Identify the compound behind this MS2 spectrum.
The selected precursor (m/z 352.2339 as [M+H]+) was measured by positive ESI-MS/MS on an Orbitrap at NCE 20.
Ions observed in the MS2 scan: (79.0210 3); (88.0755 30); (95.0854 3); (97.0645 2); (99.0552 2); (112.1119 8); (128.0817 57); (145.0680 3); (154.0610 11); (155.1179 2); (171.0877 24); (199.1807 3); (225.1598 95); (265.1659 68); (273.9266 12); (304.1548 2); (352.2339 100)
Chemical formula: C17H29N5O3. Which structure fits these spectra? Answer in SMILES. Cc1noc(CCNC(=O)NCC2(N3CCOCC3)CCCCC2)n1.
